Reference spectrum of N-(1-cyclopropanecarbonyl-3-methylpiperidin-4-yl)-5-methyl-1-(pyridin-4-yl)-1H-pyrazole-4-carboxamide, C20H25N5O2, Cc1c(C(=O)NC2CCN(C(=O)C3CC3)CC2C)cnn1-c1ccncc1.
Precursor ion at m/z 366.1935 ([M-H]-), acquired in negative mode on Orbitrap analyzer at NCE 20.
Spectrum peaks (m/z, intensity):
# high (over 30%)
366.193
# mid (5 to 30%)
64.019 93.045 158.072
